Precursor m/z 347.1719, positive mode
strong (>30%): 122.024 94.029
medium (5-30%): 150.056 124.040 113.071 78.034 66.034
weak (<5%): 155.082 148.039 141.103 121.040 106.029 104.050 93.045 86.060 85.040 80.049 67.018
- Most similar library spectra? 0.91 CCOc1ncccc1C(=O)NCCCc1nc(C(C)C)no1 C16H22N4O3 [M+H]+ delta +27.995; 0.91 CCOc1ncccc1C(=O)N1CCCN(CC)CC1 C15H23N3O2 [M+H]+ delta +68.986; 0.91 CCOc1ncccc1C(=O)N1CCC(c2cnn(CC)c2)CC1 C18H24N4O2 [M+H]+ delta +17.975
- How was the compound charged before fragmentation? [M+H]+
- Formula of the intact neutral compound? C17H22N4O4
- What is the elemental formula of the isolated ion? C17H23N4O4+
- Formula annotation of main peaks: 150.056 C8H8NO2+; 124.040 C6H6NO2+; 122.024 C6H4NO2+; 113.071 C5H9N2O+; 94.029 C5H4NO+; 80.049 C5H6N+; 78.034 C5H4N+; 66.034 C4H4N+
- Write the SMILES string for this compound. CC(C)c1nnc(C2CN(C(=O)c3cccnc3OCC)CCO2)o1
- MS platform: Bruker timsTOF Pro 2
- Collision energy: 60 eV
- Collision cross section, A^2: 180.7
